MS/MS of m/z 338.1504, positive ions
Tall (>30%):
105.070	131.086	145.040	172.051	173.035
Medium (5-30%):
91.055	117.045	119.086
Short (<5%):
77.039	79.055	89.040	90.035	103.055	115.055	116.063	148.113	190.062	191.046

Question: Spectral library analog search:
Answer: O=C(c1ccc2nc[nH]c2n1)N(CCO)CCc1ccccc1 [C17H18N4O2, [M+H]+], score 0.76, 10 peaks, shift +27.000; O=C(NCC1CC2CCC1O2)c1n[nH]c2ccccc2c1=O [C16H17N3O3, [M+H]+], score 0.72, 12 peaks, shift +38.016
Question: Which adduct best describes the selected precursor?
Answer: [M+H]+
Question: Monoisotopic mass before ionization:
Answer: 337.1426
Question: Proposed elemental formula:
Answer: C19H19N3O3
Question: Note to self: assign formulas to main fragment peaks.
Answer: 173.035 C9H5N2O2+; 172.051 C9H6N3O+; 145.040 C8H5N2O+; 131.086 C10H11+; 105.070 C8H9+
Question: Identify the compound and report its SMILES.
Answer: [nH]1nc(C(=O)NC(CO)Cc2cccc(C)c2)c(=O)c2ccccc12
Question: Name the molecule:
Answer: N-[1-hydroxy-3-(3-methylphenyl)propan-2-yl]-4-oxo-1,4-dihydrocinnoline-3-carboxamide
Question: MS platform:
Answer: Bruker timsTOF Pro 2
Question: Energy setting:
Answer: 40 eV
Question: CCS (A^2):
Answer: 180.2
